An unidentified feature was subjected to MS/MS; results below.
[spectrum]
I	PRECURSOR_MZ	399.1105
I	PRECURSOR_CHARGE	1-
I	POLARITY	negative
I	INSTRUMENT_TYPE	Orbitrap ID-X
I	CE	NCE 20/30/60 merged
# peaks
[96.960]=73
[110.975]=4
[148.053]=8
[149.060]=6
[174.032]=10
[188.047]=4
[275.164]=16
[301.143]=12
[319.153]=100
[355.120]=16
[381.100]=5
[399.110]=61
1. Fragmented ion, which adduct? [M-H]-
2. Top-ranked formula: C18H24O8S
3. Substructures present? lactone, phenol, alcohol, sulfate ester, benzene ring
4. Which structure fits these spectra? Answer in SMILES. CC1CCCC(O)CCCC=Cc2cc(OS(=O)(=O)O)cc(O)c2C(=O)O1
